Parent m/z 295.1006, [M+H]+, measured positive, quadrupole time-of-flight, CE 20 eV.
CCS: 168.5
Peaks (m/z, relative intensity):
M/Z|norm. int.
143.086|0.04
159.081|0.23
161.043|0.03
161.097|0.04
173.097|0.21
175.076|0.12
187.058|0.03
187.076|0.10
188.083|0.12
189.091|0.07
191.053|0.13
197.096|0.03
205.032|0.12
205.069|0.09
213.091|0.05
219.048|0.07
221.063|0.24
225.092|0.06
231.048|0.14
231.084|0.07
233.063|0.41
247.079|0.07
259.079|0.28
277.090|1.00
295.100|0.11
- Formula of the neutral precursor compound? C15H18O4S
- What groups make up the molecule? alcohol; thioether; benzene ring
- Annotation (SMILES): CCc1ccc2c(CSCC(O)CO)cc(=O)oc2c1
